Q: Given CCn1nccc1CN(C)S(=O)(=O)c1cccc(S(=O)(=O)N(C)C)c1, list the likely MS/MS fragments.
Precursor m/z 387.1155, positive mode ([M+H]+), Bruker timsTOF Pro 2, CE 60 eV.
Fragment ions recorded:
Dominant (> 30 %):
81.046, 95.061, 109.077, 110.072
Intermediate (5–30 %):
108.081, 124.088, 136.076, 184.043
Ion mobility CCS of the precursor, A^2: 176.3
